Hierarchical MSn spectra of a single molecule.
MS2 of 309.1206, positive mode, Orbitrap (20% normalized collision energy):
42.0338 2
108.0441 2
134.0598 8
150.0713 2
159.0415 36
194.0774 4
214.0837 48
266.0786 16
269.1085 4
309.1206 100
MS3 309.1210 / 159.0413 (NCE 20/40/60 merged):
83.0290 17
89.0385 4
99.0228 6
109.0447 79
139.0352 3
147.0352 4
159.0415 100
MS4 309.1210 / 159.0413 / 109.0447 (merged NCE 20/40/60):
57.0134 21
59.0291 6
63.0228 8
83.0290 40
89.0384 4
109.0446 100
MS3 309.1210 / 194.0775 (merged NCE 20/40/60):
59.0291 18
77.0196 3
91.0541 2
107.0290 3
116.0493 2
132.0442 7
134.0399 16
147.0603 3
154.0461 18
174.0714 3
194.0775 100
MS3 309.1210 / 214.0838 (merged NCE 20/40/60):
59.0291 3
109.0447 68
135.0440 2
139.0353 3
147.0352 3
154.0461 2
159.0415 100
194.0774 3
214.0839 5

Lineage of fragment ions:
C16H16F3N2O+, minus C8H10N2O gives C8H6F3+, minus CF2 gives C7H6F+
C16H16F3N2O+, minus C5H6FNO gives C11H10F2N+
C16H16F3N2O+, minus C5H5NO gives C11H11F3N+
1. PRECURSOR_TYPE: [M+H]+
2. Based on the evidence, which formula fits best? C16H15F3N2O
3. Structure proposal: FC(F)(F)c1ccccc1CN1CC(Oc2ccncc2)C1
